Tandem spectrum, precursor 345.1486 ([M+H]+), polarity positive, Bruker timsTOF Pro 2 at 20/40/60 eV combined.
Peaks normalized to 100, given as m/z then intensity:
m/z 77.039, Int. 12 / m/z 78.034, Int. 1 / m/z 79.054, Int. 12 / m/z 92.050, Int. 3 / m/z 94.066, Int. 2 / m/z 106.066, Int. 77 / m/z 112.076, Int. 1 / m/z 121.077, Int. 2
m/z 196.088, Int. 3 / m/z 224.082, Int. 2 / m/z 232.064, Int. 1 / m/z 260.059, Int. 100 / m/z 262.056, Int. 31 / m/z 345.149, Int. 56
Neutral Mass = 344.1404
Precursor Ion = C18H22ClN4O+
Formula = C18H21ClN4O
Rdbe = 10
Smiles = Cc1cncc(CNc2ncc(C(=O)N3CCCCC3)cc2Cl)c1
